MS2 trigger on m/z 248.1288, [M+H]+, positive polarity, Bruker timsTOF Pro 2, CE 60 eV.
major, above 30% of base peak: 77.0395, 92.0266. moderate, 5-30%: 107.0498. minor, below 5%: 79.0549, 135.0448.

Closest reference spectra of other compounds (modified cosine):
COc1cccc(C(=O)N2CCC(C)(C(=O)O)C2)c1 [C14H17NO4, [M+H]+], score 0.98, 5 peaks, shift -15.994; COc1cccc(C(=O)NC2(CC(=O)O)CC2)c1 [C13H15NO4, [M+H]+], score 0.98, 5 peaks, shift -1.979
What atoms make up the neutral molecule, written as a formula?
C14H17NO3
Fragment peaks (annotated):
107.0498 C7H7O+, 92.0266 C6H4O+, 77.0395 C6H5+
Which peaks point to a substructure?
135.0448 = methylenedioxybenzyl or methoxybenzoyl; 77.0395 = phenyl
Substructures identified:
amide; methoxy; benzene ring
Inferred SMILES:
C=CC1OCCC1NC(=O)c1cccc(OC)c1
